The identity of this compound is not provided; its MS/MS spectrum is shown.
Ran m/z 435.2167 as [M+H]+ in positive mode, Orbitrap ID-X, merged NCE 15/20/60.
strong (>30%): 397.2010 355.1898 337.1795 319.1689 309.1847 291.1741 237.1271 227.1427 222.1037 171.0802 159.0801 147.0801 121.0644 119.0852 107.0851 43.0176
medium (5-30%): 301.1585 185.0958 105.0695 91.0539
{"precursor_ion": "C24H32FO6+", "formula": "C24H31FO6", "class": "Steroids and steroid derivatives / Pregnane steroids", "smiles": "CC(=O)OCC(=O)C1(O)C(C)CC2C3CCC4=CC(=O)C=CC4(C)C3(F)C(O)CC21C", "name": "Dexamethasone acetate"}
